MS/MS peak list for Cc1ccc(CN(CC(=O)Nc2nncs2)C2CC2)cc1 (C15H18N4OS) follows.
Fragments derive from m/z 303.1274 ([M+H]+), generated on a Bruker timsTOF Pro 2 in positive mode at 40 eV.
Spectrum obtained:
# m/z	relative abundance
105.0702	100
79.0544	6
77.0386	5
103.0545	5
